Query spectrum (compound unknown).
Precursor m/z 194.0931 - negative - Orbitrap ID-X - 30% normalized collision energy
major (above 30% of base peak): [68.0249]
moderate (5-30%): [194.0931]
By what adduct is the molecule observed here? [M-H]-. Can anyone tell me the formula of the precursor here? C9H12N3O2-. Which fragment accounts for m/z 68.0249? C2H2N3-. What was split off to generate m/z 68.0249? C7H10O2. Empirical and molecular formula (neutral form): C9H13N3O2. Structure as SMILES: O=C(O)C1CCCCC1n1cncn1.
